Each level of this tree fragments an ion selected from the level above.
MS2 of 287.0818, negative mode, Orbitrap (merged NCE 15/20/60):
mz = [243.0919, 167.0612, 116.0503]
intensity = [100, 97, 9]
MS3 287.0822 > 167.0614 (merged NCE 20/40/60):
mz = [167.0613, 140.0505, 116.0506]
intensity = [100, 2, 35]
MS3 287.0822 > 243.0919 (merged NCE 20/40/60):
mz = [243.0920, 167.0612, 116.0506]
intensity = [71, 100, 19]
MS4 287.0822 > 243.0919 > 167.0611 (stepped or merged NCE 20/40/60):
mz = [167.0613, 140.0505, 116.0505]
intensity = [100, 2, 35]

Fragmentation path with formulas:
C18H11N2O2- -(C7H4O2)-> C11H7N2-
C18H11N2O2- -(CO2)-> C17H11N2- -(C6H4)-> C11H7N2-
Adduct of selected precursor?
[M-H]-
Which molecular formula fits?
C18H12N2O2
Best-matching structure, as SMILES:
N#CC(=Cc1cn(-c2ccccc2)c2ccccc12)C(=O)O
